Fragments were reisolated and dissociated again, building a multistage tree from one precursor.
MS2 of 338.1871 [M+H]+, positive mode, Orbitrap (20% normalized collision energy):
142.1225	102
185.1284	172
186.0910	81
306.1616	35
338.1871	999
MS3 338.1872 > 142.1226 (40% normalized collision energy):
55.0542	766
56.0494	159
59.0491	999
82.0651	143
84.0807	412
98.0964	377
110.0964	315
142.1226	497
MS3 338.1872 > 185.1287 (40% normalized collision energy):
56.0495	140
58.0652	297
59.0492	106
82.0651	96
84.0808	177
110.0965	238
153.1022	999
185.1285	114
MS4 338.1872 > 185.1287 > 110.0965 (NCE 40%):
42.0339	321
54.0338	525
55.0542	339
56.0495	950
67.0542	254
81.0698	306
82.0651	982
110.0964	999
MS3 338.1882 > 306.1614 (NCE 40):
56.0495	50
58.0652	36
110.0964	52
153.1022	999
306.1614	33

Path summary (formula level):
C17H25FN3O3+ -(C9H9FN2O2)-> C8H16NO+
C17H25FN3O3+ -(C8H8FNO)-> C9H17N2O2+ -(C2H5NO2)-> C7H12N+
C17H25FN3O3+ -(CH4O)-> C16H21FN3O2+
FORMULA	C17H24FN3O3
SMILES	c1cc(NC(=O)C(=O)NC2CCN(CCOC)CC2)c(F)cc1C
